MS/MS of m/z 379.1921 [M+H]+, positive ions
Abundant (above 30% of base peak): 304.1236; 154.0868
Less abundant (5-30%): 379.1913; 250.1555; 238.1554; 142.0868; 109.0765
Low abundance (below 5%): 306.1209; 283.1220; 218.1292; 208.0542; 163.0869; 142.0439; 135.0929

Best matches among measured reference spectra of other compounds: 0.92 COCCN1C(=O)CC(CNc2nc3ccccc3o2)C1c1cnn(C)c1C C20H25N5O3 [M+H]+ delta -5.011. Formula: C17H26N6O2S. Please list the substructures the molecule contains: lactam, methoxy, pyrazole. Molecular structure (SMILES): CCc1nsc(NCC2CC(=O)N(CCOC)C2c2cnn(C)c2C)n1. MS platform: Bruker timsTOF Pro 2. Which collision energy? 20 eV. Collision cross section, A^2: 188.1.
